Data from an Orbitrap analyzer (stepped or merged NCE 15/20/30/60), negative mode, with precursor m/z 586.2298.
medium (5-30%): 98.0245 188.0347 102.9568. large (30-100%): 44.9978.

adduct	[M+HCOO]-
neutral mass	541.2312
formula	C29H35NO9
precursor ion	C30H36NO11-
smiles	CC(=O)OCC1(C)C(OC(C)=O)CCC2(C)C1CC(O)C1(C)Oc3cc(-c4cccnc4)oc(=O)c3C(O)C21
name	7-deacetylpyripyropene A
